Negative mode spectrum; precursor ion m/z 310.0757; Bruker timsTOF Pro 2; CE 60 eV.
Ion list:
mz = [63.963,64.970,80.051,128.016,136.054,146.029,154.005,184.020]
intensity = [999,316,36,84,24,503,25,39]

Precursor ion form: [M-H]-. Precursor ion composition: C14H16NO5S-. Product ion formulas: 146.029 C5H8NO2S-, 128.016 C5H6NOS-, 80.051 C5H6N-, 64.970 HO2S-, 63.963 O2S-. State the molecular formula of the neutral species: C14H17NO5S. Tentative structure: COCc1cc(C(=O)O)cc(S(=O)(=O)NC2C=CCC2)c1.
